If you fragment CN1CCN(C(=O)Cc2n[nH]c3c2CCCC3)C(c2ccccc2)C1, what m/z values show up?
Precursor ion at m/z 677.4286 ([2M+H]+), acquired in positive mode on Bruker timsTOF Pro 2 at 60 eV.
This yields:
134.0968 25 / 135.0929 61 / 160.1129 22 / 163.0875 204 / 177.1393 472 / 206.1292 1000 / 220.1455 167 / 339.2182 252
CCS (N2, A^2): 265.0
